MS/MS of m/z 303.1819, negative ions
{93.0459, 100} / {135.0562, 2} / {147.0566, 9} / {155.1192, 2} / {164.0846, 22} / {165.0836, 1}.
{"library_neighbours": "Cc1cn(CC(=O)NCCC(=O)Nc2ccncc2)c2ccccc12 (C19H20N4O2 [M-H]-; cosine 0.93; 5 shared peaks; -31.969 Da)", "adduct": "[M-H]-", "candidate_formulas": "C16H32OS2 (-0.9 ppm), C16H24N4O2 (-2.5 ppm), C9H24N10S (-4.7 ppm); 13 CHNOPSFCl formulas within 10 ppm", "formula": "C16H24N4O2", "fragments": "164.0846 C8H10N3O-, 147.0566 C8H7N2O-, 93.0459 C5H5N2-", "groups": "amide; secondary amine; pyridine; piperidine", "name": "3-(piperidin-4-yl)-N-{2-[(pyridin-3-yl)carbamoyl]ethyl}propanamide", "smiles": "O=C(CCC1CCNCC1)NCCC(=O)Nc1cccnc1", "instrument": "Bruker timsTOF Pro 2", "collision_energy": "40 eV", "ccs": "175.1"}
